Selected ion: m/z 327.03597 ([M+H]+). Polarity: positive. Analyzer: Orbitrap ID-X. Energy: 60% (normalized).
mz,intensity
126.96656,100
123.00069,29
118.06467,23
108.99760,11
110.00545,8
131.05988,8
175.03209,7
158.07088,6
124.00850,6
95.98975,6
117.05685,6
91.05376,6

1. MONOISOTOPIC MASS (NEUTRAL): 326.0296
2. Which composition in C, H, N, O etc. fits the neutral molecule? C15H10N4OS2
3. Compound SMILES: Cc1ccc(-c2nnc3sc(-c4cccs4)nn3c2=O)cc1
4. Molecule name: 3-(4-methylphenyl)-7-(2-thienyl)-4H-[1,3,4]thiadiazolo[2,3-c][1,2,4]triazin-4-one
